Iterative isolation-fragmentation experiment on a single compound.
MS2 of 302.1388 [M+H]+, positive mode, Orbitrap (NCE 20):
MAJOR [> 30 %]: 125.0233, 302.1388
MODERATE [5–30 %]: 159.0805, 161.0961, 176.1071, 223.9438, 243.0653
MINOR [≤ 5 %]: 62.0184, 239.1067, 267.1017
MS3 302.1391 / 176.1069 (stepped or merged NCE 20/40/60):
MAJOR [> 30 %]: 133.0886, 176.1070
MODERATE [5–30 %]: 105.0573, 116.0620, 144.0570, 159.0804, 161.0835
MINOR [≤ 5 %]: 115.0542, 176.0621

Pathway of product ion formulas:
C17H20NO4+, minus C6H6O3 gives C11H14NO+
Neutral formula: C17H19NO4
Translate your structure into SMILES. COc1cccc(C2CCCN2Cc2cc(C(=O)O)co2)c1
